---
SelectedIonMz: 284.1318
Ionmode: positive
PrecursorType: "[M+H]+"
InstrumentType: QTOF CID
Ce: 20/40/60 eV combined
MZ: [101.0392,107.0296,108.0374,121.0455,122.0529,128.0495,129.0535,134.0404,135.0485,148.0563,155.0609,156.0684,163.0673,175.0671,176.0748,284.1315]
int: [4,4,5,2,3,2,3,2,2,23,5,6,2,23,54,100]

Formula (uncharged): C15H14FN5
What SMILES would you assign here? Cc1ccnc(NCc2ccc(-n3ccnc3)c(F)c2)n1
